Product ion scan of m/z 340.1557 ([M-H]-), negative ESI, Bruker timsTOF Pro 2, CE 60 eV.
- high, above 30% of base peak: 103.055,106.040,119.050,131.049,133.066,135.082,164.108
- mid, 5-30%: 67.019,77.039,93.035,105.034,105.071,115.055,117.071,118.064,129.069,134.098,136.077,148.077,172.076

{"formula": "C20H23NO4", "smiles": "O=C(O)c1ccccc1CCC(=O)N1CCCCCC1c1ccco1"}
